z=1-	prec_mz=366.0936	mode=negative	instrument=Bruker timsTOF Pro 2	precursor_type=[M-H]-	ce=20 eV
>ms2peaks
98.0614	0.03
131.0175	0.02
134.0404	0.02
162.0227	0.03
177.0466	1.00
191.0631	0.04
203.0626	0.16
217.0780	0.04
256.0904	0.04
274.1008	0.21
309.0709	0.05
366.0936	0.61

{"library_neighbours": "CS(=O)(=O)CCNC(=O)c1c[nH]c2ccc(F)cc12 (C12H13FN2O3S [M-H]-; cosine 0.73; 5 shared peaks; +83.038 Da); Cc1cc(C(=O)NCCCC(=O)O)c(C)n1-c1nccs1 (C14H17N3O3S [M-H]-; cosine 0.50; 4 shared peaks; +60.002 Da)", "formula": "C16H18FN3O4S", "rdbe": "9", "smiles": "CNC(=O)CC1CS(=O)(=O)CCN1C(=O)c1cc2c(F)cccc2[nH]1"}
